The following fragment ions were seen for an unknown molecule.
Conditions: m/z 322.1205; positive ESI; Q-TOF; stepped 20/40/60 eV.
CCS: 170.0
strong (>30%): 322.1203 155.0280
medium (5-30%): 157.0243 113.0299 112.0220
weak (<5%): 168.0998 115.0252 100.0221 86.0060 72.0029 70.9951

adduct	[M+H]+
formula	C13H18F3N3OS
smiles	C1(N(CCC(F)(F)F)C(=O)NCc2cnc(C)s2)CCC1
